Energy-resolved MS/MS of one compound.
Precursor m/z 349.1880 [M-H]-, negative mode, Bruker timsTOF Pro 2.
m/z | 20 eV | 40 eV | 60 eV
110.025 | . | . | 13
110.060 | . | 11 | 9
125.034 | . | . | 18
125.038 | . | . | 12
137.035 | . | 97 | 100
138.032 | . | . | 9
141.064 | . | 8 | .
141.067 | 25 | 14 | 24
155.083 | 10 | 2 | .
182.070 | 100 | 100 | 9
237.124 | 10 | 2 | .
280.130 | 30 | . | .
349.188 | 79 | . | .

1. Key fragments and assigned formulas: 280.130 C13H18N3O4-; 155.083 C7H11N2O2-; 141.067 C6H9N2O2-; 110.060 C6H8NO-; 110.025 C5H4NO2-
2. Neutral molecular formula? C17H26N4O4
3. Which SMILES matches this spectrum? CC(C)c1noc(C(NC(=O)CN2CCCC2=O)C2CCOCC2)n1
